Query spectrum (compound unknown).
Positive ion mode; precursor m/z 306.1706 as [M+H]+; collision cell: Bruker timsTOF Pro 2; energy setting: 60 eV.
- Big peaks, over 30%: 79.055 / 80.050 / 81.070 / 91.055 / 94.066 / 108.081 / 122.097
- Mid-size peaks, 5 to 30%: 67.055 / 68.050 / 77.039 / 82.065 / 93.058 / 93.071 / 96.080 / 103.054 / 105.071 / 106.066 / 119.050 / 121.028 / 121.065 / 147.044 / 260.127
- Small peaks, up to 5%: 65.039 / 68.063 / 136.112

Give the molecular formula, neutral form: C17H23NO4
Substructure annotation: carboxylic acid, alcohol, tertiary amine, benzene ring, piperidine, pyrrolidine
SMILES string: CC1C(O)CC2CCC1N2CCOc1cccc(C(=O)O)c1
Q: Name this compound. 3-(2-{3-hydroxy-2-methyl-8-azabicyclo[3.2.1]octan-8-yl}ethoxy)benzoic acid
